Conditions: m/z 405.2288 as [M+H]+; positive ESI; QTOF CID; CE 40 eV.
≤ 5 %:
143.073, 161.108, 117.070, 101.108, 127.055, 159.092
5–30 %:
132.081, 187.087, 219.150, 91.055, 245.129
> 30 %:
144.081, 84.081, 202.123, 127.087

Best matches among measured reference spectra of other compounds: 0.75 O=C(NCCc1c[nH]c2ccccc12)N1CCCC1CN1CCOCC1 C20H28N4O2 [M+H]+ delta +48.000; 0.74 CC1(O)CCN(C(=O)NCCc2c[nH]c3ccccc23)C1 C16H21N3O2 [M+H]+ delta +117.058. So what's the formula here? C24H28N4O2. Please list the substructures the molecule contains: amide, urea, benzene ring, indole, piperidine. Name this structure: 3-[2-(1H-indol-2-yl)ethyl]-1-[1-(2-phenylacetyl)piperidin-3-yl]urea. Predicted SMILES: C(C(=O)N1CCCC(NC(=O)NCCc2cc3ccccc3[nH]2)C1)c1ccccc1.
